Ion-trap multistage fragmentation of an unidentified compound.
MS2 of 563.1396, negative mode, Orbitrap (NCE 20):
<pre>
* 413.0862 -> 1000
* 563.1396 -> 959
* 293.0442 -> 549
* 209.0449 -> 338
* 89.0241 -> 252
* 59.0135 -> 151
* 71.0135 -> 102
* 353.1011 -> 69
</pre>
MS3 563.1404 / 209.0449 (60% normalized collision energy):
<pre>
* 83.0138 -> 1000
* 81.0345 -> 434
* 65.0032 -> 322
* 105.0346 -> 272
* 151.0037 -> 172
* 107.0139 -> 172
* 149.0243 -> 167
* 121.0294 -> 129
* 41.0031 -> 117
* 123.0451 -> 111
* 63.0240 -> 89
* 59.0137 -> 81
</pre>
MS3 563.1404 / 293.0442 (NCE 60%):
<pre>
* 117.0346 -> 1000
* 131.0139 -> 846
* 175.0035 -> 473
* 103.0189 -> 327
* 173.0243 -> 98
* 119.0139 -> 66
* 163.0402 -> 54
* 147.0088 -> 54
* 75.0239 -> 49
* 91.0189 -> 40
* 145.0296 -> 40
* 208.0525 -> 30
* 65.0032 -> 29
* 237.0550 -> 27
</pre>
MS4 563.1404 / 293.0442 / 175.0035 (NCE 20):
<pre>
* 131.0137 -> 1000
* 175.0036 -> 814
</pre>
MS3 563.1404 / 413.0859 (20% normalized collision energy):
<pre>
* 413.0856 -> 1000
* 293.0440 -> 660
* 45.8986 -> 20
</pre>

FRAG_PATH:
C26H27O14-, minus C9H18O9 gives C17H9O5-, minus C8H6O gives C9H3O4-
C26H27O14-, minus C5H10O5 gives C21H17O9-
Q: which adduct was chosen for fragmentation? [M-H]-. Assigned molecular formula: C26H28O14. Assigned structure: O=c1cc(-c2ccc(O)cc2)oc2cc(O)c(C3OC(CO)C(O)C(O)C3OC3OCC(O)C(O)C3O)c(O)c12. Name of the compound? Isovitexin 2''-O-arabinoside.
